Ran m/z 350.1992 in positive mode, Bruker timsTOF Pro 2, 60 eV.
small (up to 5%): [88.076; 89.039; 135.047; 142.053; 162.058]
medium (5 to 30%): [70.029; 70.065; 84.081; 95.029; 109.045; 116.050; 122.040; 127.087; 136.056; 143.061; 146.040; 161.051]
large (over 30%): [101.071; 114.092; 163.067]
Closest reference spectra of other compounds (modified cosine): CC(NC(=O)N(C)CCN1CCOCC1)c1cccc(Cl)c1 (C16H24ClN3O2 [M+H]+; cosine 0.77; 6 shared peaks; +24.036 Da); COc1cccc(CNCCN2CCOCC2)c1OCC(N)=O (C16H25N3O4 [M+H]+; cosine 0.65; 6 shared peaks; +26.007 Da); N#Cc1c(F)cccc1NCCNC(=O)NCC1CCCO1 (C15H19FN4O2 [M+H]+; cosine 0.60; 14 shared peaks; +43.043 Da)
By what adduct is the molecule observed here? [M+H]+
What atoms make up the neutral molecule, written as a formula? C17H24FN5O2
Looking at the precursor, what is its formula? C17H25FN5O2+
Q: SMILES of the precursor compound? C1CN(CCN(C)C(=O)NCCNc2cccc(F)c2C#N)CCO1
